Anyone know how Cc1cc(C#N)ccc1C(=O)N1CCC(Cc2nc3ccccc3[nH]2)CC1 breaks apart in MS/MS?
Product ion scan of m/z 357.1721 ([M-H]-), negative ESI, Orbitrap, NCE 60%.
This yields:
HIGH, over 30%: 185.108	130.053	41.998
MID, 5 to 30%: 197.108	195.092	170.084	131.061	116.050
LOW, up to 5%: 159.056
